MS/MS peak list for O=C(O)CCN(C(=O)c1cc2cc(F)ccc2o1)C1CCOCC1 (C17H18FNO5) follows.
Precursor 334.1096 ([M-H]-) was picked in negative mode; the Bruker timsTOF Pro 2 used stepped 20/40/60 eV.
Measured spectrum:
mz_values = { 334.111,262.089,135.025,115.018 };
intensity_values = { 11.9,62.7,100.0,8.0 };
Collision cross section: 183.4
